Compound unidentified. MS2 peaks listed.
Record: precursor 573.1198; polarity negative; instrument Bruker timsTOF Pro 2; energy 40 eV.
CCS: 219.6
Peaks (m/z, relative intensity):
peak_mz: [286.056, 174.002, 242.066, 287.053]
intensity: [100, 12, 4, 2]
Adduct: [2M-H]-
Formula: C12H14FNO4S
Name: rac-(1R,3S)-3-(4-fluorobenzenesulfonamido)cyclopentane-1-carboxylic acid
Smiles: O=C(O)C1CCC(NS(=O)(=O)c2ccc(F)cc2)C1
